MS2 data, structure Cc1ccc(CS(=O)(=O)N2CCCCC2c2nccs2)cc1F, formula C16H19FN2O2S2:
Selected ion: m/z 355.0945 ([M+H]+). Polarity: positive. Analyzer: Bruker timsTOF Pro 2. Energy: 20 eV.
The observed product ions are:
112.022(2)
123.061(100)
167.065(7)
169.080(3)
197.021(4)
206.134(91)
208.060(75)
215.031(27)
291.133(3)
355.095(15)
Ion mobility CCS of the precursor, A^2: 174.2
